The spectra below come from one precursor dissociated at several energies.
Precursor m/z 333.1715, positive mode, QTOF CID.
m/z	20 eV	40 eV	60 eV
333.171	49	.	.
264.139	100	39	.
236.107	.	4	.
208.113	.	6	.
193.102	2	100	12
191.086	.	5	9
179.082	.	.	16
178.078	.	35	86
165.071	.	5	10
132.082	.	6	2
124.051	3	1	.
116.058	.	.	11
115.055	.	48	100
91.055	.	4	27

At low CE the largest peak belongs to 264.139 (C18H18NO+); by high CE, 115.055 (C9H7+) is largest.
Question: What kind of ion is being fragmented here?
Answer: [M+H]+
Question: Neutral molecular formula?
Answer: C20H20N4O
Question: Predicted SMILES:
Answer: O=C(CCn1cncn1)N1Cc2ccccc2C(c2ccccc2)C1
